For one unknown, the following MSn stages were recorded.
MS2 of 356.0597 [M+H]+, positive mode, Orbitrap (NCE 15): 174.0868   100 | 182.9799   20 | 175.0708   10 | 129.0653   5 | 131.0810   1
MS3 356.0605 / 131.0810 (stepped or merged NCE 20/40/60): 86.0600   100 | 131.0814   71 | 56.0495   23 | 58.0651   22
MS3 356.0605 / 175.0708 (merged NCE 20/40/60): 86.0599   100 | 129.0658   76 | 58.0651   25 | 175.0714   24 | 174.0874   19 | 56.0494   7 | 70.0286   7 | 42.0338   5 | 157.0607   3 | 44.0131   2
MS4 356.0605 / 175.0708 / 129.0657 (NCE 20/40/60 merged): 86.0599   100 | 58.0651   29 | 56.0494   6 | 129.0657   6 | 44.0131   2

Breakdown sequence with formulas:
C14H19BrN3O3+, minus C9H8BrNO gives C5H11N2O2+
- Anyone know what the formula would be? C14H18BrN3O3
- Name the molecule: N4-[(1R)-1-(4-bromophenyl)ethyl]morpholine-2,4-dicarboxamide
- Tentative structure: CC(NC(=O)N1CCOC(C(N)=O)C1)c1ccc(Br)cc1
